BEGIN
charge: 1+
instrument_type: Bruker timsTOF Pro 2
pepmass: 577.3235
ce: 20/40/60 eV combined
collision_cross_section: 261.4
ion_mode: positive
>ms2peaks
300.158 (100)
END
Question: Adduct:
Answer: [2M+Na]+
Question: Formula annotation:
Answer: C16H23NO3
Question: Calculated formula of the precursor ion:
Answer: C32H46N2NaO6+
Question: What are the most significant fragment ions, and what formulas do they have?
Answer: 300.158 C16H23NNaO3+
